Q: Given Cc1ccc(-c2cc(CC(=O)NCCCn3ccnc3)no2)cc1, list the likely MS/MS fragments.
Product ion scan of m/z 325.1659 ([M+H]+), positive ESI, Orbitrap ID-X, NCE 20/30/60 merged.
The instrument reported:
105.0695 [44]; 117.0694 [77]; 119.0488 [266]; 131.0726 [33] "C9H9N+"; 137.0706 [127] "C7H9N2O+";
144.0804 [89] "C10H10N+"; 172.0756 [48] "C11H10NO+"; 190.0861 [38]; 199.0864 [70] "C12H11N2O+"; 200.0705 [295] "C12H10NO2+";
211.0866 [57] "C13H11N2O+"; 229.0970 [93] "C13H13N2O2+"; 239.1178 [77] "C15H15N2O+"; 257.1284 [1000] "C15H17N2O2+"; 325.1657 [329] "C18H21N4O2+"
